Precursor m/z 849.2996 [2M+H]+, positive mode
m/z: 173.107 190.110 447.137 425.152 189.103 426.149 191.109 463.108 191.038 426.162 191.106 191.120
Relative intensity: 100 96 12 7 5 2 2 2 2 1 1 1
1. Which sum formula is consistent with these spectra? C23H24N2O4S
2. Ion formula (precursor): C46H49N4O8S2+
3. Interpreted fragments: 190.110 C11H14N2O+; 189.103 C11H13N2O+; 173.107 C11H13N2+
4. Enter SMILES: CCOc1ccc(S(=O)(=O)N2CCCc3cccc(NC(C)=O)c32)c2ccccc12
5. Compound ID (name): N-{1-[(4-ethoxynaphthalen-1-yl)sulfonyl]-1,2,3,4-tetrahydroquinolin-8-yl}acetamide
6. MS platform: Bruker timsTOF Pro 2
7. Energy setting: 40 eV
8. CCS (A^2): 282.1
